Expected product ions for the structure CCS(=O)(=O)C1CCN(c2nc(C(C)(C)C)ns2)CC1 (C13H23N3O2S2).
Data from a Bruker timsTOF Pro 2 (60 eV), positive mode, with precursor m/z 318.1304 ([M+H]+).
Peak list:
<mass>80.051 81.045 87.002 88.010 109.077 114.038 116.054 127.033 141.049 168.060 169.080 170.077</mass>
<y>30 23 27 17 24 72 36 62 75 100 38 96</y>
<annotation>"C5H6N+" "" "C2H3N2S+" "" "" "C5H8NS+" "C5H10NS+" "C5H7N2S+" "C6H9N2S+" "C7H10N3S+" "C8H13N2S+" ""</annotation>
